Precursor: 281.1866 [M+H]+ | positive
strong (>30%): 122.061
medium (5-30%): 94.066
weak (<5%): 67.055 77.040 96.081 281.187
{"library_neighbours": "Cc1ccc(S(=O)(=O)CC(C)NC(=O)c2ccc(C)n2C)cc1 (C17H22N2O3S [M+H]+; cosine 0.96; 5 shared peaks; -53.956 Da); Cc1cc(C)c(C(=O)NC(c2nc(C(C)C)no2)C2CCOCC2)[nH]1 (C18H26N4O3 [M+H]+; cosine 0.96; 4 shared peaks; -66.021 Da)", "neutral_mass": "280.1787", "formula": "C15H24N2O3", "precursor_ion": "C15H25N2O3+", "fragments": "122.061 C7H8NO+; 94.066 C6H8N+", "smiles": "C1COCCC1C(CCO)NC(=O)c1ccc(C)n1C", "instrument": "Bruker timsTOF Pro 2", "collision_energy": "20/40/60 eV combined", "ccs": "167.8"}
